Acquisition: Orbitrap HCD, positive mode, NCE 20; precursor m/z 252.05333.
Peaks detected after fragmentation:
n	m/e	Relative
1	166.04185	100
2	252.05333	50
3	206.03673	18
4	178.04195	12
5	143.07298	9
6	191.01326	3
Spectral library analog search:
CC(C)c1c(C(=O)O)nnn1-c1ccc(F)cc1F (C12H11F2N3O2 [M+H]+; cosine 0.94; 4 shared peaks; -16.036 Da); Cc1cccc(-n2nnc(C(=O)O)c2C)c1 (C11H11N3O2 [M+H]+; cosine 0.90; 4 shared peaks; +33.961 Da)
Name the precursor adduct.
[M+H]+
Neutral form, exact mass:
251.0462
Deduce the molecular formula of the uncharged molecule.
C11H10ClN3O2
What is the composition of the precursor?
C11H11ClN3O2+
Please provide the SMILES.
CCc1c(C(=O)O)nnn1-c1cccc(Cl)c1
